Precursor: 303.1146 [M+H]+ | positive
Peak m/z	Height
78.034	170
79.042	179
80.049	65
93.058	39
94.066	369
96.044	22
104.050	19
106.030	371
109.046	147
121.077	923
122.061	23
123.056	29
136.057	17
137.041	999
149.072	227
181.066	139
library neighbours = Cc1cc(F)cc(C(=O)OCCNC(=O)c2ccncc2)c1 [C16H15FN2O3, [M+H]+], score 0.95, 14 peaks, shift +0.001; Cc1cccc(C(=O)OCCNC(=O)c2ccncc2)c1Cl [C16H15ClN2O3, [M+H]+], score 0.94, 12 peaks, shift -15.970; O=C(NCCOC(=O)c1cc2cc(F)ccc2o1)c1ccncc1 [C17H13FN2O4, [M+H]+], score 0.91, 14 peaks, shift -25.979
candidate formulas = C10H23ClN2O4S (+2.0 ppm), C16H15FN2O3 (+2.2 ppm), C9H23N2O5PS (+2.6 ppm), C13H22ClF3S (-3.2 ppm), C14H12F2N6 (-6.0 ppm); 50 CHNOPSFCl formulas within 10 ppm
formula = C16H15FN2O3
fragments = 181.066 C10H10FO2+, 137.041 C8H6FO+, 109.046 C7H6F+, 80.049 C5H6N+, 79.042 C5H5N+, 78.034 C5H4N+
smiles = c1ccc(C(=O)OCCNC(=O)c2ccncc2)c(F)c1C
name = 2-[(pyridin-4-yl)formamido]ethyl 2-fluoro-3-methylbenzoate
instrument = Bruker timsTOF Pro 2
collision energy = 40 eV
ccs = 175.6
